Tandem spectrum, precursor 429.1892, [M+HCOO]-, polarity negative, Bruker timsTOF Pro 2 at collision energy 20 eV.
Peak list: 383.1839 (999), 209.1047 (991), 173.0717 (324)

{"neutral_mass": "384.1910", "formula": "C19H24N6O3", "smiles": "Cc1ccc(-c2nnc(C(C)Nc3cnn(CC(=O)NCCO)c3)o2)cc1C"}
